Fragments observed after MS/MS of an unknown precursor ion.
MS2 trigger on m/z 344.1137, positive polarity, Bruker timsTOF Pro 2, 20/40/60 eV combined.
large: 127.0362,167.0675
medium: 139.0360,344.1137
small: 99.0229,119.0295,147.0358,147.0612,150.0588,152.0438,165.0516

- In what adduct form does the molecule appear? [M+H]+
- Theoretical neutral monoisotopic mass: 343.1054
- Major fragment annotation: 167.0675 C10H9F2+, 139.0360 C8H5F2+, 127.0362 C7H5F2+
- What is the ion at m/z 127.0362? C7H5F2+
- Product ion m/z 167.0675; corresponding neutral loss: C6H11NO3S
- What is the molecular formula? C16H19F2NO3S
- Functional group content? amide, benzene ring, aryl fluoride
- Candidate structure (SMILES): c1(F)ccc(C2(C(=O)NC3CCS(=O)(=O)C3C)CCC2)c(F)c1
